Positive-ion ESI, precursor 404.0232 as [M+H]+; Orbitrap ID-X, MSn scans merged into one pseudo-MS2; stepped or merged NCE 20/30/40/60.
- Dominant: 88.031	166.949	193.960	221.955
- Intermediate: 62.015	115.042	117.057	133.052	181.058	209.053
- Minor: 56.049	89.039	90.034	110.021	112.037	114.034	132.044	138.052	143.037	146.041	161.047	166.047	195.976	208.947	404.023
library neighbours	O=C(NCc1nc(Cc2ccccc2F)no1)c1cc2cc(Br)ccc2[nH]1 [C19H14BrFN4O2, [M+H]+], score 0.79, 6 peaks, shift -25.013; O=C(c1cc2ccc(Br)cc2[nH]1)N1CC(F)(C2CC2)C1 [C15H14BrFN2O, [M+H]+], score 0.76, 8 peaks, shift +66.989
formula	C15H13BrF3N3O2
fragments	221.955 C9H5BrNO+; 209.053 C7H8F3N2O2+; 195.976 C8H7BrN+; 193.960 C8H5BrN+; 181.058 C6H8F3N2O+; 117.057 C8H7N+; 115.042 C8H5N+; 112.037 C3H5F3N+
smiles	O=C(NC1CCN(CC(F)(F)F)C1=O)c1[nH]c2ccccc2c1Br
